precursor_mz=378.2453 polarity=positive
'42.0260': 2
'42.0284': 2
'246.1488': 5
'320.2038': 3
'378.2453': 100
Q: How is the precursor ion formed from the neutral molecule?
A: [M+H]+
Q: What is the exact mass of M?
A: 377.2386
Q: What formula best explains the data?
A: C21H35NO3Si
Q: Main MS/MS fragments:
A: 246.1488 C15H20NO2+
Q: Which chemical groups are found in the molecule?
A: tertiary amine; benzene ring; pyrrolidine
Q: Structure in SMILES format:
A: CC1(C)OC2CN(Cc3ccccc3)C(CO[Si](C)(C)C(C)(C)C)C2O1
Q: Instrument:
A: Orbitrap ID-X
Q: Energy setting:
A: 15% (normalized)
